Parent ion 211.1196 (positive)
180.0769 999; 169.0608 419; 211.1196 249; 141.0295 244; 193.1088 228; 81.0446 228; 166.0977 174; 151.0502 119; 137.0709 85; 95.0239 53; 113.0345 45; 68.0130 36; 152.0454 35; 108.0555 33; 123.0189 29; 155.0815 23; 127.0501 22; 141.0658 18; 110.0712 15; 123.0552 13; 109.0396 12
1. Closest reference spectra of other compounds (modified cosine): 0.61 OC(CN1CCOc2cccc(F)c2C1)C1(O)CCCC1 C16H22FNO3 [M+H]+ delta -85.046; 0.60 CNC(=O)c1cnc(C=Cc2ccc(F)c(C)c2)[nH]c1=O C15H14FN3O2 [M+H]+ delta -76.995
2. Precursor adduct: [M+H]+
3. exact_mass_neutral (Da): 210.1117
4. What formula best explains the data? C9H14N4O2
5. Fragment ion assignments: 193.1088 C9H13N4O+; 180.0769 C8H10N3O2+; 152.0454 C6H6N3O2+; 151.0502 C7H7N2O2+; 137.0709 C7H9N2O+
6. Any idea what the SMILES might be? CCn1cnc(C(=O)NC)c1C(=O)NC
7. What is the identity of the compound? Etimizol
8. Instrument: Orbitrap ID-X
9. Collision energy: NCE 20/30/60 merged
